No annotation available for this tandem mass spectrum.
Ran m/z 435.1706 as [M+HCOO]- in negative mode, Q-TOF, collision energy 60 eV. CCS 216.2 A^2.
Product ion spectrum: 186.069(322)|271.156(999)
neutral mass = 390.1726
precursor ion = C20H27N4O5S-
fragments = 271.156 C15H19N4O-
formula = C19H26N4O3S
rdbe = 9
groups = amide, sulfone, primary amine, benzene ring, piperidine, imidazole
smiles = Cc1nc2cc(C(=O)N3CCCCC3CN)ccc2n1C1CCS(=O)(=O)C1
name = 3-{5-[2-(aminomethyl)piperidine-1-carbonyl]-2-methyl-1H-1,3-benzodiazol-1-yl}-1lambda6-thiolane-1,1-dione
